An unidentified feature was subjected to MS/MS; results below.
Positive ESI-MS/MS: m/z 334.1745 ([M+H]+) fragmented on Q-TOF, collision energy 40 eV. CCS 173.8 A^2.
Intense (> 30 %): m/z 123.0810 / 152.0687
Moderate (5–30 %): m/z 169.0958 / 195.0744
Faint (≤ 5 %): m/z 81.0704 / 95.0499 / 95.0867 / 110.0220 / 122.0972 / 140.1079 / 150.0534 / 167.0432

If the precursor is [M+H]+, then M = 334.1745 - 1.0073 = 333.1672 Da.
Accurate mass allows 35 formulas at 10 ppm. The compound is C15H22F3N3O2 (+2.4 ppm, 5 rings plus double bonds).
Consistent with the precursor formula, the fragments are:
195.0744 C7H10F3N2O+, loss of C8H13NO
169.0958 C6H12F3N2+, loss of C9H11NO2
167.0432 C5H6F3N2O+, loss of C10H17NO
152.0687 C6H9F3N+, loss of C9H14N2O2
123.0810 C8H11O+, loss of C7H12F3N3O
110.0220 C3H3F3N+, loss of C12H20N2O2
95.0867 C7H11+, loss of C8H12F3N3O2
Portions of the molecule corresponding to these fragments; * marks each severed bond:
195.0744 *C(=O)NC1CCN(CC(F)(F)F)C1
169.0958 *NC1CCN(CC(F)(F)F)C1
152.0687 *C1CCN(CC(F)(F)F)C1
123.0810 *C(C)c1cc(C)oc1C
Result: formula C15H22F3N3O2, SMILES Cc1cc(C(C)NC(=O)NC2CCN(CC(F)(F)F)C2)c(C)o1
